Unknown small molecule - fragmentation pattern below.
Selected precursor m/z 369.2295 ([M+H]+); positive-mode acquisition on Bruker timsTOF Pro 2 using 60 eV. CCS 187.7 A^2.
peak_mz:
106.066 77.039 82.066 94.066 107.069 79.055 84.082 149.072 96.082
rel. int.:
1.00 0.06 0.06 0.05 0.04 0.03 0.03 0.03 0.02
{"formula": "C21H28N4O2", "smiles": "CC(C)C(=O)Nc1ccc(CNC(=O)N2CCC(n3cccc3)CC2)cc1"}
